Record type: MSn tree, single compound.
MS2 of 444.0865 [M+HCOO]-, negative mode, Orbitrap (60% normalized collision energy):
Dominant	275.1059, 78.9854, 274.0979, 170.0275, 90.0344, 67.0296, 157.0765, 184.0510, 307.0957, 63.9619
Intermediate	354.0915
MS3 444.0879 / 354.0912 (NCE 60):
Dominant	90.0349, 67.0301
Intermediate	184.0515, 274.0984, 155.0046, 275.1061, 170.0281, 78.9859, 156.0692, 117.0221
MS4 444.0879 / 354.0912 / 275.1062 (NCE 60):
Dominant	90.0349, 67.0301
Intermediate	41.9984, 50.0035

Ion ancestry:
C20H18N3O7S-, minus C2H2O4 gives C18H16N3O3S-, minus CH3O2S gives C17H13N3O-
formula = C19H17N3O5S
smiles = CS(=O)(=O)c1cc(NC(=O)c2ccc(Cn3cccn3)cc2)cc(C(=O)O)c1
